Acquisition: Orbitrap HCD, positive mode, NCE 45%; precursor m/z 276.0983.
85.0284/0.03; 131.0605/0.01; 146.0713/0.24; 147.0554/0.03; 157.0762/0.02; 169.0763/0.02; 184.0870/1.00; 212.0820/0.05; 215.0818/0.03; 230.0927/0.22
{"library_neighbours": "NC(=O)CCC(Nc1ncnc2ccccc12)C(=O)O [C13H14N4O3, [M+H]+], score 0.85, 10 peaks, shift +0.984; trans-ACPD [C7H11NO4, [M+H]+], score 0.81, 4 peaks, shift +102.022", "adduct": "[M+H]+", "neutral_mass": "275.0906", "candidate_formulas": "C13H13N3O4 (+1.5 ppm), C14H9N7 (-3.3 ppm), C10H20ClF2NOS (-4.3 ppm), C9H17F3NO3P (+4.4 ppm); 15 CHNOPSFCl formulas within 5 ppm", "formula": "C13H13N3O4", "fragments": "230.0927 C12H12N3O2+, 184.0870 C11H10N3+, 146.0713 C8H8N3+", "neutral_losses": "CH2O2 (formic acid (or H2O + CO)) to 230.0927", "smiles": "O=C(O)CCC(Nc1ncnc2ccccc12)C(=O)O"}
